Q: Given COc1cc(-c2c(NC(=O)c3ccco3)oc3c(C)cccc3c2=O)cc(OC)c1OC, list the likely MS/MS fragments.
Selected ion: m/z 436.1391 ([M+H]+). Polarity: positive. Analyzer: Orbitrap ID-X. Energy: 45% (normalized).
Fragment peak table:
95.0121 | 1.00; 135.0434 | 0.12; 167.0698 | 0.02; 307.0840 | 0.03; 311.0914 | 0.04; 328.0940 | 0.02; 338.0658 | 0.05; 343.1173 | 0.04; 368.1127 | 0.11
